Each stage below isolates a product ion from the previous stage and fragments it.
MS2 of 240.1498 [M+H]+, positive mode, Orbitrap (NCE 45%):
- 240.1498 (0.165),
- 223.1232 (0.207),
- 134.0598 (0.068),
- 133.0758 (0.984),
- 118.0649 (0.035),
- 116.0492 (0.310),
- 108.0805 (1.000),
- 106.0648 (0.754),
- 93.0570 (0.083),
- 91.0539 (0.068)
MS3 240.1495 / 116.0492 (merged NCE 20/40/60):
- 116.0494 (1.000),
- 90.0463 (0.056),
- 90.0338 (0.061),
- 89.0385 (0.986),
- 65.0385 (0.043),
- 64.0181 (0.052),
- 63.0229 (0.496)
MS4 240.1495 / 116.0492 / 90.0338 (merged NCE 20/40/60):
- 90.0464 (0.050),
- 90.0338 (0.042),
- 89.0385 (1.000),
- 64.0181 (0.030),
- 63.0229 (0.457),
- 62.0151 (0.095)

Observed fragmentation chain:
C15H18N3+, minus C7H12N2 gives C8H6N+, minus C2H2 gives C6H4N+
{"formula": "C15H17N3", "class": "Benzene and substituted derivatives / Toluenes", "name": "1,3-Di-o-tolylguanidine", "smiles": "c1cccc(C)c1NC(N)=Nc1ccccc1C"}
